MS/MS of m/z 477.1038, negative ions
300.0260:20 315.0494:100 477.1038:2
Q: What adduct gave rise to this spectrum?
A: [M-H]-
Q: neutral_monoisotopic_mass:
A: 478.1111
Q: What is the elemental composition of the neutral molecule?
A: C22H22O12
Q: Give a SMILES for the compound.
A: COc1c(-c2ccc(O)c(OC3OC(CO)C(O)C(O)C3O)c2)oc2cc(O)cc(O)c2c1=O
Q: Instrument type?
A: Orbitrap ID-X
Q: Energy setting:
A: NCE 30
